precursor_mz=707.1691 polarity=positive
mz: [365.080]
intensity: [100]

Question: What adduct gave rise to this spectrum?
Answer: [2M+Na]+
Question: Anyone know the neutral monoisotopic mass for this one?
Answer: 342.0899
Question: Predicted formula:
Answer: C15H14N6O2S
Question: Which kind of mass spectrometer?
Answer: Bruker timsTOF Pro 2
Question: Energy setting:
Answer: stepped 20/40/60 eV
Question: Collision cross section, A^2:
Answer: 254.3
